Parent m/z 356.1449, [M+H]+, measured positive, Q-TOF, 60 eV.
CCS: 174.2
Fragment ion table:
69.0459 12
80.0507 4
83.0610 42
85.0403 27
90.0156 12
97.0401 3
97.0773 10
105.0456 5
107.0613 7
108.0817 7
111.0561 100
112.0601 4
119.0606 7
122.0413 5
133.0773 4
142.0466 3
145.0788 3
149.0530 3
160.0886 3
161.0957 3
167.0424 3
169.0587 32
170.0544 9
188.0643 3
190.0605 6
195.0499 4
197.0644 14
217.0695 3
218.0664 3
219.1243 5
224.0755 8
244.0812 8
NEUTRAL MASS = 355.1368
PRECURSOR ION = C14H17F3N7O+
FRAGMENTS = 111.0561 C5H7N2O+, 85.0403 C3H5N2O+, 83.0610 C4H7N2+
FORMULA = C14H16F3N7O
RDBE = 9
GROUPS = aniline nitrogen, urea, piperazine, trifluoromethyl
SMILES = c1(C)c(N2CCN3C(=O)NCC3C2)nn2c(C(F)(F)F)nnc2c1C
